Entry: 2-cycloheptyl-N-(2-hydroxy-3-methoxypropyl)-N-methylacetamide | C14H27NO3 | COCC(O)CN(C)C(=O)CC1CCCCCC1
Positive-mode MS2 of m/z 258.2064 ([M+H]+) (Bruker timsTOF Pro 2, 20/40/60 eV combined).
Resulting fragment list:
MODERATE (5 to 30%) at m/z 69.0698, 88.0759, 102.0924, 111.1170, 226.1807, 240.1971, 258.2062.
INTENSE (over 30%) at m/z 120.1029.
CCS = 163.4
